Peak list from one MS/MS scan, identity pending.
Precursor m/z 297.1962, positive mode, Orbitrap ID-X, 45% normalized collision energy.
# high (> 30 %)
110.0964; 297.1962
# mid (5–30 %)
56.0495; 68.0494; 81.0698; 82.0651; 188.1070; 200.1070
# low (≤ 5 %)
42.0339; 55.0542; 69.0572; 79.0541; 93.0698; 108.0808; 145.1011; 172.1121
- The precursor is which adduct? [M+H]+
- neutral_monoisotopic_mass: 296.1889
- Calculated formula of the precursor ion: C19H25N2O+
- Assign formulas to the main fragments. 188.1070 C12H14NO+; 110.0964 C7H12N+; 82.0651 C5H8N+; 81.0698 C6H9+; 56.0495 C3H6N+
- Peak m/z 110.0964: C7H12N+
- Which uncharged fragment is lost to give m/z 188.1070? C7H11N
- Molecular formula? C19H24N2O
- From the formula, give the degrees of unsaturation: 9
- Classification: Isoquinolines and derivatives / Isoquinolones and derivatives
- What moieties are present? lactam; tertiary amine; benzene ring; piperidine
- Annotated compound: Palonosetron
- Proposed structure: O=C1c2cccc3c2C(CCC3)CN1C1CN2CCC1CC2
